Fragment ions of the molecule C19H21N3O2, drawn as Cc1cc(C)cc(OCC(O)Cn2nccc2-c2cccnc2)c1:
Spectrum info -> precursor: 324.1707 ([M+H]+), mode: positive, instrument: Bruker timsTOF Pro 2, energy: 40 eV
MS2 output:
        mass        Abund
     105.070            2
     131.061            4
     146.072           14
     158.072           97
     172.087            3
     184.088            6
     186.104           24
     202.099          100
